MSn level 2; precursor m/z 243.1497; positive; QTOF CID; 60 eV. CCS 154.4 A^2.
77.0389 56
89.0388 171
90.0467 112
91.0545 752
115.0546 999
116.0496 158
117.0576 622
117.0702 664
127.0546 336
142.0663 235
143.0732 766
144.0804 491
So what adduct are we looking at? [M+H]+. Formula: C15H18N2O. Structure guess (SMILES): c12cc[nH]c1ccc(CCNC(=O)C1CC1C)c2.
